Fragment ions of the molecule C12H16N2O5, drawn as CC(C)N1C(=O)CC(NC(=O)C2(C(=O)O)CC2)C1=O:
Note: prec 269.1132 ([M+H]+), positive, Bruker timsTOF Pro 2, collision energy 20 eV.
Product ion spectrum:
113.024, 0.397 [C5H5O3+]; 156.066, 0.477 [C7H10NO3+]; 157.098, 0.559 [C7H13N2O2+]; 207.114, 0.055 [C11H15N2O2+]; 209.057, 0.161 [C9H9N2O4+]; 251.103, 1.000 [C12H15N2O4+];
269.114, 0.225 [C12H17N2O5+]
Collision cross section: 160.5
